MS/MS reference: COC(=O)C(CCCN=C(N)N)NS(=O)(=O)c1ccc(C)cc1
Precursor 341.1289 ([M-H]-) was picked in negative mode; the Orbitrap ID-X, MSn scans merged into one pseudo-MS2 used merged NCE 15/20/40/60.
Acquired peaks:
[63.962, 505] (O2S-), [91.055, 253] (C7H7-), [106.066, 122], [155.017, 1000] (C7H7O2S-), [170.028, 237] (C7H8NO2S-), [267.080, 456], [299.106, 110], [341.128, 296] (C14H21N4O4S-).
